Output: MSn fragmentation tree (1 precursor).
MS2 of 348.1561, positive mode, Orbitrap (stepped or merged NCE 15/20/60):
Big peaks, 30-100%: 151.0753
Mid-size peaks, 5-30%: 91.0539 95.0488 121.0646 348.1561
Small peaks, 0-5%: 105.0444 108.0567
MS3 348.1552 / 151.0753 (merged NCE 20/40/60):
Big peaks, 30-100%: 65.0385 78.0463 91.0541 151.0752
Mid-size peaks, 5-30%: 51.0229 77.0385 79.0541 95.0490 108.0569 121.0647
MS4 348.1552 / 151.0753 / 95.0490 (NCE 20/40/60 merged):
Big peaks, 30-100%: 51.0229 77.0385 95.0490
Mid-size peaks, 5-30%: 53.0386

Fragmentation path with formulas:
C17H22N3O5+, minus C8H11N3O3 gives C9H11O2+, minus C3H4O gives C6H7O+
adduct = [M+H]+
formula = C17H21N3O5
smiles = CCOC(=O)c1cc(C(=O)NCc2cc(OC)cc(OC)c2)nn1C
